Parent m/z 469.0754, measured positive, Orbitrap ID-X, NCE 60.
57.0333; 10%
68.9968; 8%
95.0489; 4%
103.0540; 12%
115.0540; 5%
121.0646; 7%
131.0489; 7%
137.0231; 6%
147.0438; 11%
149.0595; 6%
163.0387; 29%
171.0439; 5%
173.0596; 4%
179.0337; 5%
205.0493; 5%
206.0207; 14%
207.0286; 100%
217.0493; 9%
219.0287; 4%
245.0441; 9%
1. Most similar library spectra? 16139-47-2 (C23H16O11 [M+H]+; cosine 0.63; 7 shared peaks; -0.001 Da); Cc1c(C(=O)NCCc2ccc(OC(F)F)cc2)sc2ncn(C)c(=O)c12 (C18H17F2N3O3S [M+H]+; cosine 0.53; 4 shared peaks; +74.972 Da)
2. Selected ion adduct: [M+H]+
3. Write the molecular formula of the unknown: C23H16O11
4. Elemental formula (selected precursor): C23H17O11+
5. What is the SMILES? O=C(O)c1cc(=O)c2c(OCC(O)COc3cccc4oc(C(=O)O)cc(=O)c34)cccc2o1
6. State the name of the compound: cromolyn
